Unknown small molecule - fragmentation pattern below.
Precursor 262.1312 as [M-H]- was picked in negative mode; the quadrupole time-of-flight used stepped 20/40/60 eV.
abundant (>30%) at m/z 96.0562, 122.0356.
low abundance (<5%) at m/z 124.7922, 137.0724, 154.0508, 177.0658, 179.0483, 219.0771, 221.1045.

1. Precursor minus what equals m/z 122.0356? C7H12N2O
2. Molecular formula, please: C12H17N5O2
3. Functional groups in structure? urea; pyrazole
4. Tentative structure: Cc1cc(NC(=O)Nc2c(C)noc2C(C)C)[nH]n1
5. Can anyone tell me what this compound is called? 1-(3-methyl-1H-pyrazol-5-yl)-3-[3-methyl-5-(propan-2-yl)-1,2-oxazol-4-yl]urea
